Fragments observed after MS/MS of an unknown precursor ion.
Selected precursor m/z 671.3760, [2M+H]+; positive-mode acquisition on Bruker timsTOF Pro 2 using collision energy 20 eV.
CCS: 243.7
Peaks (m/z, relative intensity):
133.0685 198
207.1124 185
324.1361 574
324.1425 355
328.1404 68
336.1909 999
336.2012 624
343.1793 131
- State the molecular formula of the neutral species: C17H25N3O4
- Structure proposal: CCC(COC)NC(=O)NCC(=O)NC1CCOc2ccccc21
